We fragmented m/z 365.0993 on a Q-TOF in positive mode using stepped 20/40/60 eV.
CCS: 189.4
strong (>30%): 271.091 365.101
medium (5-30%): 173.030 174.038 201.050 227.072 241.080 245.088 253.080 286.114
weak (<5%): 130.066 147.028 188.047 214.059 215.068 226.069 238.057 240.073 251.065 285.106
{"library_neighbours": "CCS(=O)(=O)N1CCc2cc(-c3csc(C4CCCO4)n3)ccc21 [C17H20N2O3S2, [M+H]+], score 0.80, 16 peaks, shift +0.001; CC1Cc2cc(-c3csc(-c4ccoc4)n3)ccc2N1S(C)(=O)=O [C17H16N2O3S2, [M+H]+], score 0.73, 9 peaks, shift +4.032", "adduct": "[M+H]+", "candidate_formulas": "C17H20N2O3S2 (+1.3 ppm), C10H17FN8O2S2 (+5.6 ppm), C17H13ClN8 (-8.6 ppm); 139 CHNOPSFCl formulas within 10 ppm", "formula": "C17H20N2O3S2", "precursor_ion": "C17H21N2O3S2+", "fragments": "271.091 C15H15N2OS+, 253.080 C15H13N2S+, 245.088 C14H15NOS+", "smiles": "s1cc(-c2ccc3c(c2)CC(C)N3S(C)(=O)=O)nc1C1CCCO1", "name": "1-methanesulfonyl-2-methyl-5-[2-(oxolan-2-yl)-1,3-thiazol-4-yl]-2,3-dihydro-1H-indole"}
